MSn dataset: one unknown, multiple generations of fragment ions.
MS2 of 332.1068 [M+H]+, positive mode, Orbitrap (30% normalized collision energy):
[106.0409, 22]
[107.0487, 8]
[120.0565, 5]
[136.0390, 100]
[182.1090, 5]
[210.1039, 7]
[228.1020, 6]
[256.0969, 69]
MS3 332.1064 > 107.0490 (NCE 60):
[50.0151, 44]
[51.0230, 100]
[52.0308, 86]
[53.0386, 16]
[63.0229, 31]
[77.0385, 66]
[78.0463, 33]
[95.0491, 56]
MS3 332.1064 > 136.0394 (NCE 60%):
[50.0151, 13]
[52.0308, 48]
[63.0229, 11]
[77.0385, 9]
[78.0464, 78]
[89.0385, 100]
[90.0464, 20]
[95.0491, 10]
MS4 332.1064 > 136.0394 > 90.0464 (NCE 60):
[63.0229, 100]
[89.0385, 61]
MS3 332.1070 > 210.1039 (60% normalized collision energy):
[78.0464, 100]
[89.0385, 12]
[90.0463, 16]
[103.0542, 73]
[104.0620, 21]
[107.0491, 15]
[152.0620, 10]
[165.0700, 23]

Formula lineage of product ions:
C16H18N3O3S+ -(C9H11N3O2S)-> C7H7O+
C16H18N3O3S+ -(C9H12N2OS)-> C7H6NO2+ -(NO2)-> C7H6+
C16H18N3O3S+ -(CH4N3O2S)-> C15H14O+
{"formula": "C16H17N3O3S", "class": "Nitrobenzenes", "smiles": "N=C(N)SCCc1ccc(OCc2ccc([N+](=O)[O-])cc2)cc1"}
